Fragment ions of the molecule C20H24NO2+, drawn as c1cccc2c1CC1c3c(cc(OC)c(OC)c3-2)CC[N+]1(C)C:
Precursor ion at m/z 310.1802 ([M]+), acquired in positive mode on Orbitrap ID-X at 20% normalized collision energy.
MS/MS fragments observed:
tall (> 30 %):
310.1802 [C20H24NO2+], 265.1224 [C18H17O2+]
medium (5–30 %):
58.0650 [C3H8N+], 250.0989 [C17H14O2+]
